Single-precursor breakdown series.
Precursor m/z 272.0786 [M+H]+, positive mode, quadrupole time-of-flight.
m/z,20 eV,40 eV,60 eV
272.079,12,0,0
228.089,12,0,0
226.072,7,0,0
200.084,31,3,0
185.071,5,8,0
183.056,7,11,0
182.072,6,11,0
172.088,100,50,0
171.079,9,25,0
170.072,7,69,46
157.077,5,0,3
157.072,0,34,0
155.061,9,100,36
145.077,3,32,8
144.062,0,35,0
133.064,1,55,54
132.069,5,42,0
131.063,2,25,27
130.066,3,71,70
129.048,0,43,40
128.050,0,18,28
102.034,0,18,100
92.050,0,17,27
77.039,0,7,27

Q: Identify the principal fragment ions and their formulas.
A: 228.089 C11H10N5O+; 130.066 C9H8N+; 128.050 C9H6N+; 102.034 C7H4N+; 92.050 C6H6N+; 77.039 C6H5+
Q: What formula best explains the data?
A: C12H9N5O3
Q: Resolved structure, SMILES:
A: O=C1CCC2(C(=O)O)N1c1ccccc1-c1nnnn12
